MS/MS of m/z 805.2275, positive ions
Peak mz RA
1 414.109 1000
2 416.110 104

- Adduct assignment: [2M+Na]+
- MONOISOTOPIC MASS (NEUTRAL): 391.1202
- Elemental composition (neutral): C18H21N3O5S
- Fragment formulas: 414.109 C18H21N3NaO5S+
- Number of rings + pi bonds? 10
- Instrument: Bruker timsTOF Pro 2
- Collision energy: 20 eV
- Collision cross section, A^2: 252.7
